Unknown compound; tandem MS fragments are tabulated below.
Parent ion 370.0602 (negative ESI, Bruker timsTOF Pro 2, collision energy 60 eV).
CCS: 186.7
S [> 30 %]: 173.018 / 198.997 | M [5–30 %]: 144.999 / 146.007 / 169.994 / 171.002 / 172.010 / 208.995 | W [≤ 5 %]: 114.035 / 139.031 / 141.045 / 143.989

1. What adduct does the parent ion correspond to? [M-H]-
2. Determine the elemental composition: C16H16ClF2N3OS
3. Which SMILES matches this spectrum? O=C(Nc1ccc(-c2ccc(Cl)s2)nc1)N1CCCC(F)(F)CC1
